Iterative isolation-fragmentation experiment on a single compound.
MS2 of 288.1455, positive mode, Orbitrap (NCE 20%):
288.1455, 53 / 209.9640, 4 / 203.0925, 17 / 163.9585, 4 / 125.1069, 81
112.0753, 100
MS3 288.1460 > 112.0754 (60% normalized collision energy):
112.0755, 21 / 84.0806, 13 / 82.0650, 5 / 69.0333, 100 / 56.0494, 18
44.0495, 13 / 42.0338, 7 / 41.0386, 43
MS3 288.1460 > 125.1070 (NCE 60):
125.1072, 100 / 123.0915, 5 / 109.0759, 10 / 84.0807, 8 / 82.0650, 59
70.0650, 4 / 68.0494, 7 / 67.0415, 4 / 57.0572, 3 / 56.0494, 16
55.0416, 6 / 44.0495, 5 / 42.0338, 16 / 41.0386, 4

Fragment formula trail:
C14H18N5O2+ -(C8H8N4O)-> C6H10NO+
C14H18N5O2+ -(C7H5N3O2)-> C7H13N2+
Precursor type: [M+H]+. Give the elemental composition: C14H17N5O2. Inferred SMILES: CN(CCN1CCCC1=O)C(=O)c1cccc2ncnn12.
